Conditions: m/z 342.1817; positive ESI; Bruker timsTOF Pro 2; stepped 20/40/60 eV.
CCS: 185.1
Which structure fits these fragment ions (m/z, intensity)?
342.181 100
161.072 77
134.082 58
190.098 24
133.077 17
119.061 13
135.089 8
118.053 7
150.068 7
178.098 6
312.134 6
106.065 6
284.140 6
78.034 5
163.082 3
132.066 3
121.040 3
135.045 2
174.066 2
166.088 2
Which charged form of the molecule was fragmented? [M+H]+
Which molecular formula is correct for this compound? C19H23N3O3
Give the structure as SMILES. COc1cccc(CCNC(=O)c2ccc(NC3CC3)nc2)c1OC
